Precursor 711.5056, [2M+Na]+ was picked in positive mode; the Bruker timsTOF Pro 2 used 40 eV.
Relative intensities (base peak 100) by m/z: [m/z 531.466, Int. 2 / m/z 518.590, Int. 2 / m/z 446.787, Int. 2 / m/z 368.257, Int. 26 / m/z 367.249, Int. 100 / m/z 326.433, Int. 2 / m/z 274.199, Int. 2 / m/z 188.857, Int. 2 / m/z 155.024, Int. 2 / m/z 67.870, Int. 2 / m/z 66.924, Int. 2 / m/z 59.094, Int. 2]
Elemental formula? C20H32N4O
SMILES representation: Cn1cnnc1CC1CCN(C(=O)C2CCC3CCCCC3C2)CC1
Common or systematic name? 1-(decahydronaphthalene-2-carbonyl)-4-[(4-methyl-4H-1,2,4-triazol-3-yl)methyl]piperidine
